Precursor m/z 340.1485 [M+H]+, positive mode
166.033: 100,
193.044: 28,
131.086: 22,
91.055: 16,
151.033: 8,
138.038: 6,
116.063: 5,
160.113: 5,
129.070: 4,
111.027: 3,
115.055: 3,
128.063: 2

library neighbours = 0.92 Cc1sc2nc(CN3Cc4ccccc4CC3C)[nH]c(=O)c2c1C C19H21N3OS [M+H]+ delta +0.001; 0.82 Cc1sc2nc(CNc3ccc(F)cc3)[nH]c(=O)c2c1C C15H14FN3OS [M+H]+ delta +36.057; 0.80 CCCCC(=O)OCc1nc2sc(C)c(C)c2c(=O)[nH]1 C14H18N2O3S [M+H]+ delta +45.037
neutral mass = 339.1405
candidate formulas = C10H21F4N3O5 (-1.5 ppm), C19H21N3OS (+2.0 ppm), C18H23ClFNO2 (+3.2 ppm), C14H27FNO3PS (-6.2 ppm), C20H22NO2P (+7.1 ppm); 49 CHNOPSFCl formulas within 10 ppm
formula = C19H21N3OS
diagnostic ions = 91.055 = benzyl/tropylium
smiles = Cc1sc2nc(CN3CCc4ccccc4C3C)[nH]c(=O)c2c1C
name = 5,6-dimethyl-2-[(1-methyl-1,2,3,4-tetrahydroisoquinolin-2-yl)methyl]-3H,4H-thieno[2,3-d]pyrimidin-4-one
instrument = Bruker timsTOF Pro 2
collision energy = 60 eV
ccs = 183.7
